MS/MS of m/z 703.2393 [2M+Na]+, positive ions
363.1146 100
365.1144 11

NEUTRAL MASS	340.1245
FORMULA	C19H20N2O2S
INSTRUMENT	Bruker timsTOF Pro 2
COLLISION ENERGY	40 eV
CCS	249.4
